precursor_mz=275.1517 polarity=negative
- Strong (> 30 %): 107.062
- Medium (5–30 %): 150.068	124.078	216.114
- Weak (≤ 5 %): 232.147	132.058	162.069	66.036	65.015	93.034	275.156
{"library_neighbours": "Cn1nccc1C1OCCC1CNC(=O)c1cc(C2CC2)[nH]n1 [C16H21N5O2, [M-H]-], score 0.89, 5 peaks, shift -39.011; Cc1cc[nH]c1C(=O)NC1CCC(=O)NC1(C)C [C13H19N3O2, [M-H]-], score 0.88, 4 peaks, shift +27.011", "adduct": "[M-H]-", "candidate_formulas": "C14H20N4O2 (+1.3 ppm), C11H21FN4O3 (-2.9 ppm), C9H21ClN8 (+4.4 ppm), C12H25N2O3P (-4.7 ppm), C9H20F4N4O (+6.0 ppm); 8 CHNOPSFCl formulas within 10 ppm", "formula": "C14H20N4O2", "precursor_ion": "C14H19N4O2-", "fragments": "232.147 C13H18N3O-; 216.114 C12H14N3O-; 150.068 C7H8N3O-; 124.078 C7H10NO-; 107.062 C6H7N2-", "name": "2-[1-(5-cyclopropyl-1H-pyrazole-3-carbonyl)piperidin-2-yl]acetamide", "smiles": "NC(=O)CC1CCCCN1C(=O)c1cc(C2CC2)[nH]n1", "instrument": "Bruker timsTOF Pro 2", "collision_energy": "40 eV", "ccs": "179.3"}
